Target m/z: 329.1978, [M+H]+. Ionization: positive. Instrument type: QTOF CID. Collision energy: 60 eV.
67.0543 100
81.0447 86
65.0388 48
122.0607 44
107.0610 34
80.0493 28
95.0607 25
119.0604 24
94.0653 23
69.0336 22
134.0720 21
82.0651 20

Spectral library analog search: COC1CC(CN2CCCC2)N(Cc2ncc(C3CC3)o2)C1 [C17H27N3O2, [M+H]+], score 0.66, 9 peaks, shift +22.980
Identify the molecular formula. C18H24N4O2
Precursor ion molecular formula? C18H25N4O2+
Please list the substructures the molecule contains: secondary amine, pyrazole
Top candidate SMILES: c1cc(C2OCCC2NCc2ncc(C3CC3)o2)n(CC2CC2)n1
